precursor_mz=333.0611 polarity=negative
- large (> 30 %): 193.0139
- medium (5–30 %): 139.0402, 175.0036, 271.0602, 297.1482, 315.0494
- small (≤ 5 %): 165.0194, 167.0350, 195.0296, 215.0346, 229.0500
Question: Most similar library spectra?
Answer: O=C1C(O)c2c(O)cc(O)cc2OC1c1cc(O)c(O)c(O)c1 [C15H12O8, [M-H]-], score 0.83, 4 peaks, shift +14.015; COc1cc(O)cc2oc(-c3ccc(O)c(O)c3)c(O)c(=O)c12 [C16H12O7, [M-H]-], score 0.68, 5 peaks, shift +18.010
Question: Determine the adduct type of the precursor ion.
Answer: [M-H]-
Question: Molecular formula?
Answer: C16H14O8
Question: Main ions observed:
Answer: 315.0494 C16H11O7-; 271.0602 C15H11O5-; 229.0500 C13H9O4-; 195.0296 C9H7O5-; 193.0139 C9H5O5-; 175.0036 C9H3O4-; 167.0350 C8H7O4-; 139.0402 C7H7O3-
Question: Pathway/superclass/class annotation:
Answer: Shikimates and Phenylpropanoids / Flavonoids / Dihydroflavonols
Question: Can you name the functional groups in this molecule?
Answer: ketone, phenol, alcohol, benzene ring
Question: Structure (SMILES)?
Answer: Cc1c(O)cc2c(c1O)C(=O)C(O)C(c1cc(O)c(O)c(O)c1)O2
Question: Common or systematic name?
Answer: Cedrin
Question: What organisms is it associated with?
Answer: Cedrus deodara
Question: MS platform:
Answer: Orbitrap ID-X
Question: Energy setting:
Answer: NCE 20
